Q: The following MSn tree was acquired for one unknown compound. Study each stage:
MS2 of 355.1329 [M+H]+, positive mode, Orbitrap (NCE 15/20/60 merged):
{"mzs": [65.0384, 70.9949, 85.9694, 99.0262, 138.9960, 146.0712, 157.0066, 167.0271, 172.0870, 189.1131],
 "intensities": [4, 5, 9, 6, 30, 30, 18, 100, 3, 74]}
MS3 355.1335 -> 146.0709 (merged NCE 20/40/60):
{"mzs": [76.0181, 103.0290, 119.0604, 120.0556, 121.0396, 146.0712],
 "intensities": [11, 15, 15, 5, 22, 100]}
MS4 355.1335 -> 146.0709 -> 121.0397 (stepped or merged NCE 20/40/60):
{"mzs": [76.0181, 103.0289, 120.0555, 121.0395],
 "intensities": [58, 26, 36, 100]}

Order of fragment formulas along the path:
C17H19N6OS+ -(C9H11N3OS)-> C8H8N3+
Formula	C17H18N6OS
Smiles	N#Cc1ccc(N2CCN(C(=O)Nc3nc(C4CC4)cs3)CC2)nc1
